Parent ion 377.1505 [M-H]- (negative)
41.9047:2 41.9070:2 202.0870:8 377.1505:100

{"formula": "C22H22N2O4", "smiles": "CC(=O)Nc1ccc(CC(=O)N2CCCC3(C2)OC(=O)c2ccccc23)cc1", "instrument": "Orbitrap ID-X", "collision_energy": "NCE 20%"}
